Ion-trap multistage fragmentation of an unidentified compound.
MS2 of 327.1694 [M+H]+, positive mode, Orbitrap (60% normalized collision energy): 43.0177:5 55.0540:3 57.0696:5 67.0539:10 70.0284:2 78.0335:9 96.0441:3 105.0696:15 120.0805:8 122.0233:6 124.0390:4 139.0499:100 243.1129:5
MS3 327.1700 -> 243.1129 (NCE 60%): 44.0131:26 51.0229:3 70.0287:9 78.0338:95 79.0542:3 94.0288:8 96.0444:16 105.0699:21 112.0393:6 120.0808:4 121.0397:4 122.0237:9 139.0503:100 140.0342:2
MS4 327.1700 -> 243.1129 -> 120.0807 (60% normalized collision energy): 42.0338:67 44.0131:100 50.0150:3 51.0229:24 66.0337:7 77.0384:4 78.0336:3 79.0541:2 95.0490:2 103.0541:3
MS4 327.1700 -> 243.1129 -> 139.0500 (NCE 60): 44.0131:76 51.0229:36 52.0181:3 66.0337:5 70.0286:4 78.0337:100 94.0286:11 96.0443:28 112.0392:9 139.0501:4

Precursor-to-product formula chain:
C19H23N2O3+ -(C5H8O)-> C14H15N2O2+ -(C6H5NO2)-> C8H10N+
C19H23N2O3+ -(C5H8O)-> C14H15N2O2+ -(C8H8)-> C6H7N2O2+
FORMULA: C19H22N2O3
SMILES: CC(NC(=O)c1ccc(OC2CCOCC2)nc1)c1ccccc1
